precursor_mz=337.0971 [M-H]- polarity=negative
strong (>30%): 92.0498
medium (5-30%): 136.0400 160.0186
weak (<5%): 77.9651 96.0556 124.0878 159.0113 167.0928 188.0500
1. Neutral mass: 338.1049
2. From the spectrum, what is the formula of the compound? C14H18N4O4S
3. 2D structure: CCn1cc(S(=O)(=O)NCCc2cccc(C(=O)O)n2)nc1C
4. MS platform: Bruker timsTOF Pro 2
5. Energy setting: 40 eV
6. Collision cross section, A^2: 188.7
